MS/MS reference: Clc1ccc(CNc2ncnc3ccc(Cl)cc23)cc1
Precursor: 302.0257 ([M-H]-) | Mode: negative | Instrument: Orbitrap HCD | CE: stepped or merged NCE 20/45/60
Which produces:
abundant:
302.0254 [C15H10Cl2N3-]; 176.0013 [C8H3ClN3-]
less abundant:
165.0216 [C8H6ClN2-]; 163.0060 [C8H4ClN2-]
low abundance:
135.9952; 275.0141
